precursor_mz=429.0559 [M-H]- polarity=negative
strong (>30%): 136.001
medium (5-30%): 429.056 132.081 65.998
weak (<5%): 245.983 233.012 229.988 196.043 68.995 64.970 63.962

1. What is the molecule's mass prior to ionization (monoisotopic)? 430.0633
2. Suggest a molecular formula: C18H17F3N2O3S2
3. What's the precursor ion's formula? C18H16F3N2O3S2-
4. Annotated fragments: 65.998 C3NO-; 64.970 HO2S-
5. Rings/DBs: 10
6. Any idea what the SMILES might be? Cc1sc(-c2cc(C(F)(F)F)on2)cc1S(=O)(=O)NCC(C)c1ccccc1
7. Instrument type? Orbitrap ID-X
8. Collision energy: NCE 20/30/60 merged
